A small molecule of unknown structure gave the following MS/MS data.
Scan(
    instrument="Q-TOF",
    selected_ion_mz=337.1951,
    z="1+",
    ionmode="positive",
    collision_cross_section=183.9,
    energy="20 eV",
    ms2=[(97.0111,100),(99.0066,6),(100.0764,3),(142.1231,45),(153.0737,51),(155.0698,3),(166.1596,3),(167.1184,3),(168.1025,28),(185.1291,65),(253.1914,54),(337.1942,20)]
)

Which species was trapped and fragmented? [M+H]+. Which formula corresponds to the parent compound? C18H28N2O2S. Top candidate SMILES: CC(C)CC(NC(=O)N1CCOC(C)(C2CC2)C1)c1cccs1.
